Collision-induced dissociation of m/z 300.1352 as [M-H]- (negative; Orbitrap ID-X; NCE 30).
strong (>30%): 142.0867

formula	C16H19N3O3
smiles	CC1(C(=O)O)CCCN(C(=O)Cc2cnn3ccccc23)C1
